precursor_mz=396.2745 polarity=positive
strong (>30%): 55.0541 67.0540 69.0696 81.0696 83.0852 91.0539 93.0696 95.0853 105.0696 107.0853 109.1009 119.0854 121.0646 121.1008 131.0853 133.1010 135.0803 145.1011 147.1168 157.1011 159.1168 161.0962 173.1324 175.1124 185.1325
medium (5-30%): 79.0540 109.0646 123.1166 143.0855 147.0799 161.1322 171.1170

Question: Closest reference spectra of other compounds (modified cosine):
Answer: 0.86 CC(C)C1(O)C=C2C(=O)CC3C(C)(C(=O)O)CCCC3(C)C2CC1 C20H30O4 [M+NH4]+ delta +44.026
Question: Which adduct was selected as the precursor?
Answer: [M+NH4]+
Question: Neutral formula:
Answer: C22H34O5
Question: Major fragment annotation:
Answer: 121.0646 C8H9O+, 119.0854 C9H11+, 107.0853 C8H11+, 95.0853 C7H11+, 81.0696 C6H9+
Question: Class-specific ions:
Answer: 69.0696 = prenyl cation
Question: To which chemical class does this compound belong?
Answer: Prenol lipids / Diterpenoids
Question: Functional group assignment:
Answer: carboxylic acid, ester, ketone
Question: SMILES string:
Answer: CC(=O)OCC1=CC(=O)CC2C1(C)CCC(C)C2(C)CCC(C)CC(=O)O
Question: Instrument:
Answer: Orbitrap ID-X
Question: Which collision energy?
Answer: NCE 60%
